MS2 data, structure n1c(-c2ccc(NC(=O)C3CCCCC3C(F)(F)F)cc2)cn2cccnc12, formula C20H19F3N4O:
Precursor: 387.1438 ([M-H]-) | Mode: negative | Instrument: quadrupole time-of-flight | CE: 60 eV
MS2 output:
219.068	100	C13H7N4-
193.064	97
192.056	29	C12H6N3-
299.131	27	C19H15N4-
218.060	19
319.140	7
192.061	5
299.093	4
Collision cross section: 198.1
